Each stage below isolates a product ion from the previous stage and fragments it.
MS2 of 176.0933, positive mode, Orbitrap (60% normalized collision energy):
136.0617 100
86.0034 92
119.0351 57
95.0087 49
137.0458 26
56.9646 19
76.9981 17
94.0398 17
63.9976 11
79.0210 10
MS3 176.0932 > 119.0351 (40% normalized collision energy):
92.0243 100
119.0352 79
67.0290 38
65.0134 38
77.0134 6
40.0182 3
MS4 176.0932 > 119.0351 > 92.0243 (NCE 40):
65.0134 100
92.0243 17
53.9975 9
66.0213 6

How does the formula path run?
C8H10N5+ -(C3H7N)-> C5H3N4+ -(CHN)-> C4H2N3+
Adduct	[M+H]+
Formula	C8H9N5
Class	Organoheterocyclic compounds > Imidazopyrimidines > Purines and purine derivatives
Smiles	CC=Cn1cnc2c(N)ncnc21
Name	(Z)-9-Propenyladenine
